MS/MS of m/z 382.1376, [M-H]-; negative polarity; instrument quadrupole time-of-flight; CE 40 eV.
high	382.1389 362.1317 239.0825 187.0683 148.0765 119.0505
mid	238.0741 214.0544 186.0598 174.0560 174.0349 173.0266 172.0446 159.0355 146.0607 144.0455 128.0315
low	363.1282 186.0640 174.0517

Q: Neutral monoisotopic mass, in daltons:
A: 383.1445
Q: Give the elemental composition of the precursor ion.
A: C21H18F2N3O2-
Q: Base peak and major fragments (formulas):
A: 239.0825 C14H11N2O2-; 148.0765 C9H10NO-; 119.0505 C8H7O-
Q: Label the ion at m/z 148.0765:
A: C9H10NO-
Q: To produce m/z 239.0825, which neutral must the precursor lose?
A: C7H7F2N
Q: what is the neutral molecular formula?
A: C21H19F2N3O2
Q: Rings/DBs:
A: 13
Q: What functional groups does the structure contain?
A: amide; phenol; benzene ring; pyrazole; aryl fluoride
Q: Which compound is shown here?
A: 2-[1-(2,4-difluorophenyl)-3,5-dimethyl-1H-pyrazole-4-carbonyl]-1,2,3,4-tetrahydroisoquinolin-7-ol
Q: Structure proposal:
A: C1Cc2ccc(O)cc2CN1C(=O)c1c(C)nn(-c2ccc(F)cc2F)c1C
